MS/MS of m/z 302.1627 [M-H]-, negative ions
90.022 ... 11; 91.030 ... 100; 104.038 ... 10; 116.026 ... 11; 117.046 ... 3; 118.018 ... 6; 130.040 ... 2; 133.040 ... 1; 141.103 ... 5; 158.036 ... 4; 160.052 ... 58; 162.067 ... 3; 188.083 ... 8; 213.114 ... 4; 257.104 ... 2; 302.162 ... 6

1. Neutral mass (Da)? 303.1695
2. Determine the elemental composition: C15H21N5O2
3. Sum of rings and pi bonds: 8
4. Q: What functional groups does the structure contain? amide; nitrile; urea; piperazine
5. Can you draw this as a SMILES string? CN(C)C(=O)N1CCN(C(=O)c2cc(C#N)c[nH]2)C(C)(C)C1
6. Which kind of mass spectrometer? Bruker timsTOF Pro 2
7. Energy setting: 40 eV
8. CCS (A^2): 177.4
